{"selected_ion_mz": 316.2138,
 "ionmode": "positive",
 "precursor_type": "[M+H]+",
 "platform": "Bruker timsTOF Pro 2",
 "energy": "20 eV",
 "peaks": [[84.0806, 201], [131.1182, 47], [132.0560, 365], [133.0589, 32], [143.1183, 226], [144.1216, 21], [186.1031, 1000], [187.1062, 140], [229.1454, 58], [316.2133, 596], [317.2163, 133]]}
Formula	C17H25N5O
Smiles	CC(C)NC(=O)CN(C)C1CCN(c2ccc(C#N)cn2)CC1
